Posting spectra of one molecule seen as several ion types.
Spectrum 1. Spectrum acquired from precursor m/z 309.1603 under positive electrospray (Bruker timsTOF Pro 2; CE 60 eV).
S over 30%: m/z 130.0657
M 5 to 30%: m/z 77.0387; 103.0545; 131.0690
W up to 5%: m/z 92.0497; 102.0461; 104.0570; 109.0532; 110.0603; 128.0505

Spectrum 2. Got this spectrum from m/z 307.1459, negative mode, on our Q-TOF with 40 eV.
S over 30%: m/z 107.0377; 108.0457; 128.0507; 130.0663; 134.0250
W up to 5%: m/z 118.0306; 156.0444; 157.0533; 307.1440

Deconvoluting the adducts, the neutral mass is 308.1530 from 309.1603 as [M+H]+, 308.1532 from 307.1459 as [M-H]-.
formula: C19H20N2O2
fragments: from the [M-H]- precursor, 134.0250 C7H4NO2-; 130.0663 C9H8N-; 128.0507 C9H6N-; 108.0457 C6H6NO-; 107.0377 C6H5NO-
smiles: CCCOc1ccccc1NC(=O)Cc1c[nH]c2ccccc12
